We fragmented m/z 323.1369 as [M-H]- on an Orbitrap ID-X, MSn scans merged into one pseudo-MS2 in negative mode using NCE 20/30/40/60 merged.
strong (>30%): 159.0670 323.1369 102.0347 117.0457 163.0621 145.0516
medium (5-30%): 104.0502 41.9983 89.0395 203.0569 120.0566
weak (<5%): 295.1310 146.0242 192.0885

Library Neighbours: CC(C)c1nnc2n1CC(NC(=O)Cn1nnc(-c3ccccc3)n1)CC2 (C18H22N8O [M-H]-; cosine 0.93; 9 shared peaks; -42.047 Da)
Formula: C15H16N8O
Fragments: 163.0621 C7H7N4O-, 159.0670 C8H7N4-, 145.0516 C7H5N4-, 120.0566 C6H6N3-, 41.9983 CNO-
Smiles: O=C(Cn1nnc(-c2ccccc2)n1)NC1CCc2ncnn2C1
